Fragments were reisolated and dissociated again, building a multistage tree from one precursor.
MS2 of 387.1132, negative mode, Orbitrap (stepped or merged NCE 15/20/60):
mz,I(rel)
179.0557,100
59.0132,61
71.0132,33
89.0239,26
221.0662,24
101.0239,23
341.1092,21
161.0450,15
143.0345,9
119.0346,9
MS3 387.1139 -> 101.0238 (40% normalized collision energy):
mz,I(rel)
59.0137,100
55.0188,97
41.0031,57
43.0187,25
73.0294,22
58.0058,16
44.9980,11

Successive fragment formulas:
C13H23O13- -(C9H18O10)-> C4H5O3-
1. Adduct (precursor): [M+HCOO]-
2. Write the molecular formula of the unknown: C12H22O11
3. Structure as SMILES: C1(O)C(O)C(CO)OC(OCC2OC(O)C(O)C(O)C2O)C1O
4. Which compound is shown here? melibiose
